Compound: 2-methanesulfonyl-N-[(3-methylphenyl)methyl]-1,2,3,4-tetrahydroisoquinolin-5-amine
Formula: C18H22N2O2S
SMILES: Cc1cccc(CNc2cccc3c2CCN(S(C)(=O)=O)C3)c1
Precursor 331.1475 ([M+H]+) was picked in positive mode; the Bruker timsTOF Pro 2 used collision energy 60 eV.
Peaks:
77.040 20
79.056 20
103.055 19
105.071 100
119.074 3
145.077 7
206.098 3
207.105 4
